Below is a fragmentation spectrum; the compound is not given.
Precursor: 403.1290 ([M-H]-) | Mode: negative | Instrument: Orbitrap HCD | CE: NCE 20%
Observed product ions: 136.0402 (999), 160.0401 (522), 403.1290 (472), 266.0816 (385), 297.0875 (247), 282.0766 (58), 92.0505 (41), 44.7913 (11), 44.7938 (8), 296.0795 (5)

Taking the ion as [M-H]-, the neutral mass is 403.1290 + 1.0073 = 404.1363 Da.
Considering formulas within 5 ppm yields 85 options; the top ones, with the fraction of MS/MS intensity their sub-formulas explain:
C17H21N6O4P +0.2 ppm, 99%
C18H21ClN6O3 -0.2 ppm, 99%
C15H24N4O7S -0.7 ppm, 99%
C13H18F2N8O5 -1.4 ppm, 99%
C23H20N2O5 -2.3 ppm, 99%
Result: C23H20N2O5 (-2.3 ppm, RDBE 15). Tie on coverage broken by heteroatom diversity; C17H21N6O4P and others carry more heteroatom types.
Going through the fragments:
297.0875 C16H13N2O4-, loss of C7H6O
282.0766 C16H12NO4-, loss of C7H7NO
266.0816 C16H12NO3-, loss of C7H7NO2
160.0401 C9H6NO2-, loss of C14H13NO3
136.0402 C7H6NO2-, loss of C16H13NO3
Here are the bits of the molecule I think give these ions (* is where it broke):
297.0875 *C(NC(=O)c1ccccc1)C(=O)Nc1ccc(C(=O)O)cc1
282.0766 *C(Cc1ccc(O)cc1)C(=O)Nc1ccc(C(=O)O)cc1
266.0816 *C(=O)C(Cc1ccc(O)cc1)NC(=O)c1ccccc1
160.0401 *C(=O)C(*)NC(=O)c1ccccc1
Class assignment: Amino acids, peptides, and analogues
On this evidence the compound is bentiromide (C23H20N2O5), SMILES O=C(O)c1ccc(NC(=O)C(Cc2ccc(O)cc2)NC(=O)c2ccccc2)cc1.
